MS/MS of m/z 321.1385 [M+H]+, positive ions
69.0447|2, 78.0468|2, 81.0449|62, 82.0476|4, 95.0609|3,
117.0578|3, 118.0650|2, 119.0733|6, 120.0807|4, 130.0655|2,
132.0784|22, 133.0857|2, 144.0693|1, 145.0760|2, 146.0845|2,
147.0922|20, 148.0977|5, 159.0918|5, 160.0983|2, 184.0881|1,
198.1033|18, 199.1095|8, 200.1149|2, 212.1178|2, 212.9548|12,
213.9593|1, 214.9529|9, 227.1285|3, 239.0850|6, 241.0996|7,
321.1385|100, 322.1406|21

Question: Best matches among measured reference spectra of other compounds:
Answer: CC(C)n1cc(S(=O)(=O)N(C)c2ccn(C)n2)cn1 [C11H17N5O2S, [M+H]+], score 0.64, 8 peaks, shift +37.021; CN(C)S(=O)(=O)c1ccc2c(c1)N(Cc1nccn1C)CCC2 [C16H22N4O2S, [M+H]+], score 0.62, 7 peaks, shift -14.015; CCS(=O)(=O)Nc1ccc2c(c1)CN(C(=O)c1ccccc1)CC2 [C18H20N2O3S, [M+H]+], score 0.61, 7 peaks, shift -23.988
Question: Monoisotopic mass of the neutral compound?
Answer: 320.1307
Question: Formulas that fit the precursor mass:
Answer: C10H23F2N2O5P (-0.1 ppm), C15H20N4O2S (+1.6 ppm), C14H25Cl2F3 (+8.4 ppm), C11H22F2O8 (+9.2 ppm); 47 CHNOPSFCl formulas within 10 ppm
Question: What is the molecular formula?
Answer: C15H20N4O2S
Question: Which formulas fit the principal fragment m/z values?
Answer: 198.1033 C12H12N3+, 147.0922 C9H11N2+, 81.0449 C4H5N2+
Question: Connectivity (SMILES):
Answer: CCS(=O)(=O)N1CCc2c(cccc2NCc2ncc[nH]2)C1
Question: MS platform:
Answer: Bruker timsTOF Pro 2
Question: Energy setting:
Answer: stepped 20/40/60 eV
Question: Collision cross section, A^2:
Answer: 167.0
